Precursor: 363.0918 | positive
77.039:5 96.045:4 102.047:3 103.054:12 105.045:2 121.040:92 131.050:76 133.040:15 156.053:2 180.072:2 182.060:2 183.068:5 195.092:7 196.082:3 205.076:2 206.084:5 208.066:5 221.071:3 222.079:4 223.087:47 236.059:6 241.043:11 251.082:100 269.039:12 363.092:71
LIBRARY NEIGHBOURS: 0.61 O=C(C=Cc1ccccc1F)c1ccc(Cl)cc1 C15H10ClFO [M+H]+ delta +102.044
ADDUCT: [M+H]+
NEUTRAL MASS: 362.0837
FORMULA: C19H14N4O2S
FRAGMENTS: 251.082 C15H11N2O2+, 131.050 C9H7O+, 121.040 C6H5N2O+
DIAGNOSTIC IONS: 77.039 = phenyl
SMILES: O=C(Nc1ccncc1)c1oc2ccccc2c1CSc1ncccn1
INSTRUMENT: Bruker timsTOF Pro 2
COLLISION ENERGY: 20/40/60 eV combined
CCS: 191.8
